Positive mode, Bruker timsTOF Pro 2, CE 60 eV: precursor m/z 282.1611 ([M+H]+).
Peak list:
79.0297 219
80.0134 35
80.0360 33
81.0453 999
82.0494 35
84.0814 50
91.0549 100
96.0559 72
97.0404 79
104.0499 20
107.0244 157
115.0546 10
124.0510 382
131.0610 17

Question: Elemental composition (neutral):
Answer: C17H19N3O
Question: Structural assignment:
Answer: n1ccc(C(=O)NC2(Cc3ccccc3)CCCC2)cn1
